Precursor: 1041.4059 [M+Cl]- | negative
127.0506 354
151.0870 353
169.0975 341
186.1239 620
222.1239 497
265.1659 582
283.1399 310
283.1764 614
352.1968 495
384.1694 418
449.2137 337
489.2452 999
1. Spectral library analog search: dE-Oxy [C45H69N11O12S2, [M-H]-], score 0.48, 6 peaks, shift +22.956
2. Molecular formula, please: C43H66N12O12S2
3. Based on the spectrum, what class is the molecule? Organic acids and derivatives > Carboxylic acids and derivatives > Amino acids, peptides, and analogues
4. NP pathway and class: Amino acids and Peptides > Oligopeptides
5. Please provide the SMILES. CCC(C)C1NC(=O)C(Cc2ccc(O)cc2)NC(=O)C(N)CSSCC(C(=O)N2CCCC2C(=O)NC(CC(C)C)C(=O)NCC(N)=O)NC(=O)C(CC(N)=O)NC(=O)C(CCC(N)=O)NC1=O
6. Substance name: oxystin
7. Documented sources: Oxystelma esculentum
8. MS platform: Orbitrap ID-X, MSn scans merged into one pseudo-MS2
9. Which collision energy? merged NCE 20/30/40/60
